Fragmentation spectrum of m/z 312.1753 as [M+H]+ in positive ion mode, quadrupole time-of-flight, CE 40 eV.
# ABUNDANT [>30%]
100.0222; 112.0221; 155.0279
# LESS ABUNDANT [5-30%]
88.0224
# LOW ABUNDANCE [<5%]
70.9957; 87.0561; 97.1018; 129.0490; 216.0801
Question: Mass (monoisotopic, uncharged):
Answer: 311.1667
Question: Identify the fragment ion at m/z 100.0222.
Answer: C4H6NS+
Question: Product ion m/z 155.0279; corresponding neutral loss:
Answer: C9H19NO
Question: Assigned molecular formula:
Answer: C15H25N3O2S
Question: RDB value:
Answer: 5
Question: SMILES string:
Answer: Cc1ncc(CNC(=O)NCCOC2CCCCC2C)s1
